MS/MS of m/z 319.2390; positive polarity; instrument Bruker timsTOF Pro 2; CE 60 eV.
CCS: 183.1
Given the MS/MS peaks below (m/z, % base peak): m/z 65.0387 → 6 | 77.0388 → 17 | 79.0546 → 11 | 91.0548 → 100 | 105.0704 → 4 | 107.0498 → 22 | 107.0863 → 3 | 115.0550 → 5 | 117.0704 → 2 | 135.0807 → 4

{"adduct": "[M+H]+", "formula": "C19H30N2O2", "smiles": "CCOc1ccccc1CN(C)CC(=O)NCC1CCCCC1"}
